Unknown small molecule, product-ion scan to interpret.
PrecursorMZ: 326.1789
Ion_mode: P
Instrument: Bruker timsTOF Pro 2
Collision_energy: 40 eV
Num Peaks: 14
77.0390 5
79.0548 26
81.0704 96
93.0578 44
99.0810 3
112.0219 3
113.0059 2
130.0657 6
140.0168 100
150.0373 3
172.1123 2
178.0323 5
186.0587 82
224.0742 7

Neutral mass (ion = [M+H]+): 326.1789 - 1.0073 = 325.1716 Da.
Of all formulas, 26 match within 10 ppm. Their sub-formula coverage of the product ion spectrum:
C15H21F2N5O +0.6 ppm, 69%
C17H27NO3S +1.4 ppm, 100%
C13H23N7OS +9.7 ppm, 77%
The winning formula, C17H27NO3S, shows a +1.4 ppm deviation and RDBE 5.
Candidate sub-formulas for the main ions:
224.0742 C11H14NO2S+, loss of C6H14O
186.0587 C8H12NO2S+, loss of C9H16O
178.0323 C9H8NOS+, loss of C8H20O2
140.0168 C6H6NOS+, loss of C11H22O2
130.0657 C9H8N+, loss of C8H20O3S
93.0578 C6H7N+, loss of C11H21O3S
81.0704 C6H9+, loss of C11H19NO3S
79.0548 C6H7+, loss of C11H21NO3S
77.0390 C6H5+, loss of C11H23NO3S; phenyl
Annotation: CCS(=O)(=O)c1ccccc1NC1CCC(OC(C)C)CC1, C17H27NO3S
